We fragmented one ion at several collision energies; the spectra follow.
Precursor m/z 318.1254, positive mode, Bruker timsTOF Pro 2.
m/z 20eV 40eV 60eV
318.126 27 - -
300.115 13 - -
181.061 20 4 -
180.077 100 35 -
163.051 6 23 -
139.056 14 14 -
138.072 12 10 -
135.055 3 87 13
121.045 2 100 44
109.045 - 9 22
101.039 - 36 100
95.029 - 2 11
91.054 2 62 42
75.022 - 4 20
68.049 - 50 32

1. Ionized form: [M+H]+
2. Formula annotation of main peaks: 300.115 C16H15FN3O2+, 139.056 C8H8FO+, 138.072 C8H9FN+, 135.055 C7H7N2O+, 121.045 C8H6F+, 109.045 C7H6F+, 101.039 C8H5+, 95.029 C6H4F+
3. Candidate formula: C16H16FN3O3
4. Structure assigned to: 2-cyclopropyl-N-[1-(3-fluorophenyl)-2-hydroxyethyl]-6-oxo-1,6-dihydropyrimidine-4-carboxamide
5. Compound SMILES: O=C(NC(CO)c1cccc(F)c1)c1cc(=O)[nH]c(C2CC2)n1
